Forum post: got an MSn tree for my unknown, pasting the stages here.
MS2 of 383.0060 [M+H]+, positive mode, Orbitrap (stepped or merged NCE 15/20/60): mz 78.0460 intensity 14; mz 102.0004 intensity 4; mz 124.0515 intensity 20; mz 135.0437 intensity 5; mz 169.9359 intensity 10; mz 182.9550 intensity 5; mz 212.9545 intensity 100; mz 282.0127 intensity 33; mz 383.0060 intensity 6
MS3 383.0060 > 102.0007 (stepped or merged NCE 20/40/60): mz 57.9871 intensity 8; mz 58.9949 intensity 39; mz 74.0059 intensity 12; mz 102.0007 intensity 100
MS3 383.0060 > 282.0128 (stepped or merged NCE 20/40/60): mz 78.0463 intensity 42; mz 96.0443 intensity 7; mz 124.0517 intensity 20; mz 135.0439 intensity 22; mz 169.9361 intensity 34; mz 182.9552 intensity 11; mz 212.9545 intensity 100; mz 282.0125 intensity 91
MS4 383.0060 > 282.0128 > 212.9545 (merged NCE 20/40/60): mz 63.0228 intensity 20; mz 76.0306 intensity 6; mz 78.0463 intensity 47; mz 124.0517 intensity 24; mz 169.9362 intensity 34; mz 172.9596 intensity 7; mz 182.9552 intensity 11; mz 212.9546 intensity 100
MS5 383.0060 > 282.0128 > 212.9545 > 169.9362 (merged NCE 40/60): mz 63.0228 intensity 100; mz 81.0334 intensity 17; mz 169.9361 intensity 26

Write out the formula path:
C15H16BrN2O3S+ -(C12H12BrNO2)-> C3H4NOS+
C15H16BrN2O3S+ -(C3H3NOS)-> C12H13BrNO2+ -(C4H7N)-> C8H6BrO2+ -(C2H3O)-> C6H3BrO+
Question: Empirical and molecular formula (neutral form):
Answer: C15H15BrN2O3S
Question: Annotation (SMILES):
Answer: COc1ccc(Br)c(C(=O)N2CCC(Oc3nccs3)C2)c1
